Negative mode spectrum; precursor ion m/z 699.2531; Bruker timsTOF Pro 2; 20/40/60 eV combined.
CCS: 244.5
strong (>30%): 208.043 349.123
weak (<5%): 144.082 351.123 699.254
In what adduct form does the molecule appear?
[2M-H]-
MolecularFormula:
C17H22N2O4S
Top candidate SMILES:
Cc1c(S(=O)(=O)N2CCCC(C)C2C(=O)O)c2ccccc2n1C
Identify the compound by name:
1-[(1,2-dimethyl-1H-indol-3-yl)sulfonyl]-3-methylpiperidine-2-carboxylic acid
